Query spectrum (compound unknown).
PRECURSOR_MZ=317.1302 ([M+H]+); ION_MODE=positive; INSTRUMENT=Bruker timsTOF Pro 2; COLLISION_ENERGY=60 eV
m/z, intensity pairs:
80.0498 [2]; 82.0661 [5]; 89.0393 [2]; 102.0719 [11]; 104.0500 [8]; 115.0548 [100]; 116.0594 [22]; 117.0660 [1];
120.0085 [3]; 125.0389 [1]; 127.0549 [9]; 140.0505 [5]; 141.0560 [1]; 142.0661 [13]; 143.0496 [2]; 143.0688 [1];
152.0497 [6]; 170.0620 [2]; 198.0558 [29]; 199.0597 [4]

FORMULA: C17H17FN2O3
SMILES: O=C(c1ccc(-c2ccccc2)[nH]c1=O)N1CC(F)CC1CO
